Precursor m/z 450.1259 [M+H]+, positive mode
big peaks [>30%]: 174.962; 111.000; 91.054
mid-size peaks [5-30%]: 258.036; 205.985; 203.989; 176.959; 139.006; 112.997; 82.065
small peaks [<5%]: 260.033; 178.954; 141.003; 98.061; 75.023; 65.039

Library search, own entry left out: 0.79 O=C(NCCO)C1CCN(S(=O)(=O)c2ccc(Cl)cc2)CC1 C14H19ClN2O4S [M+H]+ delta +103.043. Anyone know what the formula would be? C21H24ClN3O4S. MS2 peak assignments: 174.962 C6H4ClO2S+; 111.000 C6H4Cl+; 91.054 C7H7+. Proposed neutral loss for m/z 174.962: C15H21N3O2. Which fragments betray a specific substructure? 91.054 = benzyl/tropylium. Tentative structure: O=C(CNC(=O)C1CCN(S(=O)(=O)c2ccc(Cl)cc2)CC1)NCc1ccccc1. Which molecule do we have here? N-benzyl-2-{[1-(4-chlorobenzenesulfonyl)piperidin-4-yl]formamido}acetamide. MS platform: Bruker timsTOF Pro 2. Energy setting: 60 eV. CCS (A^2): 203.9.
